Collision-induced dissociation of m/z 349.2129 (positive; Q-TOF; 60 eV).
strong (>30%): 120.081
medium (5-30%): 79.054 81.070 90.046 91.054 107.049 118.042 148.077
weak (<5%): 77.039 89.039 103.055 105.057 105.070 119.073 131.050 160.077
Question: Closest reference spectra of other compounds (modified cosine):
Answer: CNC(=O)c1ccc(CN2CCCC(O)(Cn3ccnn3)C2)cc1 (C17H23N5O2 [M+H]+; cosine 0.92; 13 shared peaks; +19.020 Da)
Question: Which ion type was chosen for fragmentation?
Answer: [M+H]+
Question: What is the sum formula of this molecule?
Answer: C19H28N2O4
Question: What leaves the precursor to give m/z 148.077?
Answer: C10H19NO3
Question: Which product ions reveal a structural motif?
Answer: 91.054 = benzyl/tropylium; 77.039 = phenyl
Question: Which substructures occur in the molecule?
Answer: amide, benzene ring
Question: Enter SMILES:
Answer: CNC(=O)c1ccc(CN(C)C(=O)C(C)OCC2CCCCO2)cc1
Question: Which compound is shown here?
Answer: N-methyl-4-({N-methyl-2-[(oxan-2-yl)methoxy]propanamido}methyl)benzamide
